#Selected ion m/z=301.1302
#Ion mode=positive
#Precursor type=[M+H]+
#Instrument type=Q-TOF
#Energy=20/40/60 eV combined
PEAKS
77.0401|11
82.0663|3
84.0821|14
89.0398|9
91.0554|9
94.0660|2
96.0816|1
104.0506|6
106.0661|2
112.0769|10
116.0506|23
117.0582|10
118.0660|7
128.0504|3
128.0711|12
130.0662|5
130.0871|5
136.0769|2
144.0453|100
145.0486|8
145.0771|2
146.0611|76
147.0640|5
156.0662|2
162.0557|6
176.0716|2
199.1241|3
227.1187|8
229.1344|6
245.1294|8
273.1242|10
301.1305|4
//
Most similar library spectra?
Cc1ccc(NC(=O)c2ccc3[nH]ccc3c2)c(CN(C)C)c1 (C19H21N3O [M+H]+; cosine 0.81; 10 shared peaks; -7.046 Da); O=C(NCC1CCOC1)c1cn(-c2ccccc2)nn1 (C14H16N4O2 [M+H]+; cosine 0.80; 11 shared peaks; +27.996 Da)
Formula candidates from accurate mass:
C15H16N4O3 (+2.3 ppm), C13H21N2O4P (-3.2 ppm), C12H20N4O3S (-9.0 ppm); 37 CHNOPSFCl formulas within 10 ppm
Candidate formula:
C15H16N4O3
Functional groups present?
carboxylic acid, amide, benzene ring, pyrrolidine
Structure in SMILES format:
CC1(C(=O)O)CCN(C(=O)c2cn(-c3ccccc3)nn2)C1
Title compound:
3-methyl-1-(1-phenyl-1H-1,2,3-triazole-4-carbonyl)pyrrolidine-3-carboxylic acid
